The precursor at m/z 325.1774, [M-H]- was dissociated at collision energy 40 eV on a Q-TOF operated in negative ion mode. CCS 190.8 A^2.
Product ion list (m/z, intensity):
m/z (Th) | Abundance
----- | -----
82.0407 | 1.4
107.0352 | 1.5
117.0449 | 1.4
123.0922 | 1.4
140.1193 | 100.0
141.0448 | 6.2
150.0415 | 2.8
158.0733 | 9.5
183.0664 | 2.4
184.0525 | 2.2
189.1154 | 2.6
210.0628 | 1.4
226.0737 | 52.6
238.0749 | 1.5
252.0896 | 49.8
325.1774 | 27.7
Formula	C17H22N6O
Smiles	CC(C)CC(CN)Nc1nc2c(cnn2-c2ccccc2)c(=O)[nH]1
